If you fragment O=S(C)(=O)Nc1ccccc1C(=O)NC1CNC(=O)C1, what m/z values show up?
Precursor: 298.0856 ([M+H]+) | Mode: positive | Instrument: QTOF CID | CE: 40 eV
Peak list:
84.0445=1000
119.0368=882
198.0220=748
120.0437=508
105.0573=489
134.0605=434
133.0525=235
132.0445=217
104.0500=206
92.0258=117
149.0485=89
136.0627=84
116.0500=70
91.0545=57
149.9999=50
101.0695=40
